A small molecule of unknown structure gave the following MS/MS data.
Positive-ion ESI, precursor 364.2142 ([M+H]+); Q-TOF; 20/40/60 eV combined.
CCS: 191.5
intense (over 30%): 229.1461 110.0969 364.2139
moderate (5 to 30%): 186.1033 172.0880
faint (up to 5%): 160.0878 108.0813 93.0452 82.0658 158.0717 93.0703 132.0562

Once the [M+H]+ adduct is accounted for, M = 364.2142 - 1.0073 = 363.2069 Da.
29 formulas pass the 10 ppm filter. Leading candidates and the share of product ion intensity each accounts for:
C18H26FN5O2 -0.4 ppm, 100%
C19H30N3O2P -1.8 ppm, 100%
C21H25N5O +2.8 ppm, 100%
Equally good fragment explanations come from C21H25N5O and C18H26FN5O2. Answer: C21H25N5O, with +2.8 ppm error and RDBE 12.
Working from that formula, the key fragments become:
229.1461 C13H17N4+, loss of C8H9NO
186.1033 C11H12N3+, loss of C10H14N2O
172.0880 C10H10N3+, loss of C11H16N2O
160.0878 C9H10N3+, loss of C12H16N2O
110.0969 C7H12N+, loss of C14H14N4O
Fragment-to-structure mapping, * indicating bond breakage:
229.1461 *C(C)N1CCC(c2nnc3ccccn23)CC1
186.1033 *CCC(CC*)c1nnc2ccccn12
110.0969 *C1CCN(C(*)C)CC1
On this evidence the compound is N-(2-methylphenyl)-2-(4-{[1,2,4]triazolo[4,3-a]pyridin-3-yl}piperidin-1-yl)propanamide (C21H25N5O), SMILES Cc1ccccc1NC(=O)C(C)N1CCC(c2nnc3ccccn23)CC1.
